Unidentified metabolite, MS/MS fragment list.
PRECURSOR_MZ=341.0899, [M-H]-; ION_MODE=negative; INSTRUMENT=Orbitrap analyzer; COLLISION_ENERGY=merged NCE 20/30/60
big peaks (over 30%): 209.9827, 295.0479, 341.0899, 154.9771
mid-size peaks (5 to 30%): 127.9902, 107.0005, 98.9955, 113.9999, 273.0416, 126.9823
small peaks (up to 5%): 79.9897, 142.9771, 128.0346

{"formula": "C15H19ClN2O5", "smiles": "CCOC(=O)CNC(=O)c1cnc(OC2CCOCC2)c(Cl)c1"}
